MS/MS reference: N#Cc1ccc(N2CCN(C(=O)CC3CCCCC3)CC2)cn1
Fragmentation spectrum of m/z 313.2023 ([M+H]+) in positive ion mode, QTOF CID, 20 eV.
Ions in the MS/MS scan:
97.101:138[C7H13+] 125.096:77[C8H13O+] 189.114:999[C10H13N4+] 313.202:322[C18H25N4O+]
CCS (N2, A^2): 186.9
